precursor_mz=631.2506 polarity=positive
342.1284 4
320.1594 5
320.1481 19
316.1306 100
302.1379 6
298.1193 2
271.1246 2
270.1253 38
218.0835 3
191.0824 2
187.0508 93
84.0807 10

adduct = [2M+H]+
formula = C16H17N3O4
fragments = 316.1306 C16H18N3O4+, 270.1253 C15H16N3O2+, 187.0508 C10H7N2O2+, 84.0807 C5H10N+
diagnostic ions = 84.0807 = tetrahydropyridinium (piperidine type)
smiles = Cc1nc(-c2cccc(C(=O)N3CCCCC3C(=O)O)c2)no1
instrument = Bruker timsTOF Pro 2
collision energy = 40 eV
ccs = 241.9
